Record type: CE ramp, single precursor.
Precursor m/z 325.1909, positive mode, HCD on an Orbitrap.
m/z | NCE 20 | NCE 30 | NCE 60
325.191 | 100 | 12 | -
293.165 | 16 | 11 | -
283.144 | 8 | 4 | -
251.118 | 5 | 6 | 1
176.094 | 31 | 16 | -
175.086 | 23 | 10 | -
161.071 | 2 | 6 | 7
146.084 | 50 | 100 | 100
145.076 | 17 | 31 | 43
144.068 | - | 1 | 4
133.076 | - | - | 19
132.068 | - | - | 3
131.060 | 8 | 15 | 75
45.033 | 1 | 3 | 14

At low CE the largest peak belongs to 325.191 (C20H25N2O2+); by high CE, 146.084 (C9H10N2+) is largest.
Question: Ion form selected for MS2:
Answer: [M+H]+
Question: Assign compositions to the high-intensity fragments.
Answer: 293.165 C19H21N2O+; 176.094 C10H12N2O+; 175.086 C10H11N2O+; 146.084 C9H10N2+; 145.076 C9H9N2+; 133.076 C8H9N2+; 131.060 C8H7N2+; 45.033 C2H5O+
Question: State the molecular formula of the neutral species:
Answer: C20H24N2O2
Question: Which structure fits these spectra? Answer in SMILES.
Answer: COCn1c(COc2cc(C)ccc2C(C)C)nc2ccccc21
Question: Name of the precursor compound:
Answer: 2-[(2-isopropyl-5-methylphenoxy)methyl]-1-(methoxymethyl)-1H-benzimidazole
